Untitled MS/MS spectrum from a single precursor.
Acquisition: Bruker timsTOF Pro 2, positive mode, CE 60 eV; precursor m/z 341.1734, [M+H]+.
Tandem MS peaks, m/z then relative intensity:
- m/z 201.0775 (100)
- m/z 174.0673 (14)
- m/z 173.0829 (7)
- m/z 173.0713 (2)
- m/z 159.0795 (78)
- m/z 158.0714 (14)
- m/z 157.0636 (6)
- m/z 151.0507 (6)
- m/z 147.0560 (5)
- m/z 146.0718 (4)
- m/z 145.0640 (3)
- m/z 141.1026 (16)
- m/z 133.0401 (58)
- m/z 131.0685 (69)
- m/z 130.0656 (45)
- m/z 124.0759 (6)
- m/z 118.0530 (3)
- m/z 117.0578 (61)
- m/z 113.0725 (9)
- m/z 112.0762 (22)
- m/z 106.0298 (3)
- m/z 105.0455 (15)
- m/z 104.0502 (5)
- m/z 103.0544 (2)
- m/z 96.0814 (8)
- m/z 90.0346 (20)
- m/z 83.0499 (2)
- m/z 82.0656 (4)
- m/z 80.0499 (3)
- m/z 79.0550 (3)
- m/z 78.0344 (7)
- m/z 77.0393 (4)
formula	C17H20N6O2
smiles	O=C1CC2(CCN(C(=O)NCc3ccnc(-n4cccn4)c3)C2)CN1
name	8-oxo-N-{[2-(1H-pyrazol-1-yl)pyridin-4-yl]methyl}-2,7-diazaspiro[4.4]nonane-2-carboxamide
